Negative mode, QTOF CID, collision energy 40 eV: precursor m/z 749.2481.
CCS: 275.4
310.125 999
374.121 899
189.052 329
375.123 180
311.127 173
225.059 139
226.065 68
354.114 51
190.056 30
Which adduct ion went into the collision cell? [2M-H]-. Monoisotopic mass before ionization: 375.1282. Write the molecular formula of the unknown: C20H19F2NO4. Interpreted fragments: 374.121 C20H18F2NO4-, 310.125 C19H17FNO2-. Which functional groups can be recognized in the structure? carboxylic acid; amide; benzene ring; aryl fluoride. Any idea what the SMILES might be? Fc1cc(-c2ccc(F)cc2)ccc1C(=O)N(CC(=O)O)C1CCOCC1.
